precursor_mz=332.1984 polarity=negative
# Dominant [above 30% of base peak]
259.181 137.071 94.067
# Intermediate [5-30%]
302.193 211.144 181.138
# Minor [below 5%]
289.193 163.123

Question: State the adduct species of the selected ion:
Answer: [M-H]-
Question: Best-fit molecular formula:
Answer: C18H27N3O3
Question: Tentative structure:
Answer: Cc1cc(C)c(C(=O)N2CCC(CC3OCCC3C(N)=O)CC2)[nH]1
Question: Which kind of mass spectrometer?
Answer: Bruker timsTOF Pro 2
Question: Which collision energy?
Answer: 40 eV
Question: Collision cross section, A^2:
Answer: 178.0
